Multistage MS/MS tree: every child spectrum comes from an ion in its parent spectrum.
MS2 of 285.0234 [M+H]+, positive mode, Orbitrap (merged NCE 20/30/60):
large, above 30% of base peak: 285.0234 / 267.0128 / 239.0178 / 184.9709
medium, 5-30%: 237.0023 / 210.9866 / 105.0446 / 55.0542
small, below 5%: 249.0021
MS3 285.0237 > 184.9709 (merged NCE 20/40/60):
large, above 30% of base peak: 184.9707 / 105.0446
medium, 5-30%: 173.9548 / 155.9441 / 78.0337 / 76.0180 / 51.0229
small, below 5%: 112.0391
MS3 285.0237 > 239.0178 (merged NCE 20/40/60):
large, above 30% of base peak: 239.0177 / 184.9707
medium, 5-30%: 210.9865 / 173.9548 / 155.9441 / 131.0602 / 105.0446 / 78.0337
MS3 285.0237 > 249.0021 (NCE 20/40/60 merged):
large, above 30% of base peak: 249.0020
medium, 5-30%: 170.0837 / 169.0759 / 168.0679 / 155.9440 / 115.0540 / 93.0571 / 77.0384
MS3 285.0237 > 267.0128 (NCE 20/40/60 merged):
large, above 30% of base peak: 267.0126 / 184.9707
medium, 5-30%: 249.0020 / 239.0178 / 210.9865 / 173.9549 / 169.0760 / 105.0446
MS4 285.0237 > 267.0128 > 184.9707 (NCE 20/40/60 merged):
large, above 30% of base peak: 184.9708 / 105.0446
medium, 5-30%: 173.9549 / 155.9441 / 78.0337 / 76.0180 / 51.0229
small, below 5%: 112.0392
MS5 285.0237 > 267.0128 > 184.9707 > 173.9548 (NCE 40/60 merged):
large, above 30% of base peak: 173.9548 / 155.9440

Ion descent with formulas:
C11H14BrN2O2+ -(C5H8O2)-> C6H6BrN2+
C11H14BrN2O2+ -(CH2O2)-> C10H12BrN2+
C11H14BrN2O2+ -(H4O2)-> C11H10BrN2+
C11H14BrN2O2+ -(H2O)-> C11H12BrN2O+ -(C5H6O)-> C6H6BrN2+
Which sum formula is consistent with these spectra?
C11H13BrN2O2
Proposed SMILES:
O=C(O)C1CCN(c2cccc(Br)n2)CC1
